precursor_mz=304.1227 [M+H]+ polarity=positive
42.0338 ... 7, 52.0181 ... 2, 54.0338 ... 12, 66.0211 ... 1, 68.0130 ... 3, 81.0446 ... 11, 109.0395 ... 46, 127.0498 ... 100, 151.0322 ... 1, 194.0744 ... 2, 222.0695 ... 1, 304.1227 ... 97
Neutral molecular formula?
C14H17N5OS
Fragment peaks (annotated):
109.0395 C5H5N2O+, 81.0446 C4H5N2+, 54.0338 C3H4N+
Substructures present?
amide; pyrrolidine; imidazole; thiazole
Q: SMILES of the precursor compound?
Cn1cnc(C(=O)N2CC3CN(c4nccs4)CC3C2)c1
What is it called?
2-[5-(1-methyl-1H-imidazole-4-carbonyl)-octahydropyrrolo[3,4-c]pyrrol-2-yl]-1,3-thiazole
Instrument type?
Orbitrap ID-X, MSn scans merged into one pseudo-MS2
Energy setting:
NCE 20/40/45/60 merged
